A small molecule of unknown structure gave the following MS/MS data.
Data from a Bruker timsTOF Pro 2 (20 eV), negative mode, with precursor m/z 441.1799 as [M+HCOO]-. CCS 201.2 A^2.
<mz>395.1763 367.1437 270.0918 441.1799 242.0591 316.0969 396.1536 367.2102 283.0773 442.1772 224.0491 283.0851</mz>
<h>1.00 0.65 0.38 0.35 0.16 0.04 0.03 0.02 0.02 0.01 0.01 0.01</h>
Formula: C18H28N4O4S
Smiles: CCOc1ccncc1S(=O)(=O)N1CCN(C(=O)NC2CCCCC2)CC1
Name: N-cyclohexyl-4-[(4-ethoxypyridin-3-yl)sulfonyl]piperazine-1-carboxamide
